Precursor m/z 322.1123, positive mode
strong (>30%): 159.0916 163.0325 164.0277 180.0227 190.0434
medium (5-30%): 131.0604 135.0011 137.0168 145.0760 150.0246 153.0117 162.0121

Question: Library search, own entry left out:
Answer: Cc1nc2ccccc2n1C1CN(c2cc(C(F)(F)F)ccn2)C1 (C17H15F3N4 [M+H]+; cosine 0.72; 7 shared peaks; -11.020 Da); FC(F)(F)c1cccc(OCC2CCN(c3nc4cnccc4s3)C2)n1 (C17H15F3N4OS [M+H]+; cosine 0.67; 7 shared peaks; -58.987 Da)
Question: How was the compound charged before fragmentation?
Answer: [M+H]+
Question: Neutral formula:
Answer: C17H15N5S
Question: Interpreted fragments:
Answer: 190.0434 C9H8N3S+; 164.0277 C7H6N3S+; 163.0325 C8H7N2S+; 162.0121 C7H4N3S+; 159.0916 C10H11N2+; 137.0168 C6H5N2S+; 135.0011 C6H3N2S+; 131.0604 C8H7N2+
Question: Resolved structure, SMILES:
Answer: Cc1nc2ccccc2n1C1CN(c2nc3cnccc3s2)C1
Question: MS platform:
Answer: Orbitrap ID-X
Question: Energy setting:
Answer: NCE 60
